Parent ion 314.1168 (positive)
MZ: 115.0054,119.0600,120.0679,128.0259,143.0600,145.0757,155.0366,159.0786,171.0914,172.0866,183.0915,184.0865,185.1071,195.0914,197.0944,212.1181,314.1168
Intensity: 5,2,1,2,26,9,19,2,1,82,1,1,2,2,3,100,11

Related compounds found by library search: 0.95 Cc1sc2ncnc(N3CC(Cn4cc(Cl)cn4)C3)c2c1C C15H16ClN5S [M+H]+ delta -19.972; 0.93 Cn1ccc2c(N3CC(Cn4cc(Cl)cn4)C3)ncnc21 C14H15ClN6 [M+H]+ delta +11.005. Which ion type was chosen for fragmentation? [M+H]+. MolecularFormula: C16H16ClN5. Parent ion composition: C16H17ClN5+. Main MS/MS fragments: 212.1181 C13H14N3+, 172.0866 C10H10N3+, 155.0366 C7H8ClN2+, 145.0757 C9H9N2+, 143.0600 C9H7N2+. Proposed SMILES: Cc1nc2ccccc2nc1N1CC(Cn2cc(Cl)cn2)C1. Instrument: Orbitrap ID-X. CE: 45% (normalized).
